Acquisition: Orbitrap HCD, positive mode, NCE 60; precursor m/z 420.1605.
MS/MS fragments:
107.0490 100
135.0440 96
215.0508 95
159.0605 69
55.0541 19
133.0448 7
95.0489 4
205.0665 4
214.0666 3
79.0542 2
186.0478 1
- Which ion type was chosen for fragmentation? [M+H]+
- Deduce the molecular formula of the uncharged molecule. C25H22FNO4
- Tentative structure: O=C(O)c1ccc(CN(CC2CC2)C(=O)c2ccc(Oc3ccccc3F)cc2)cc1
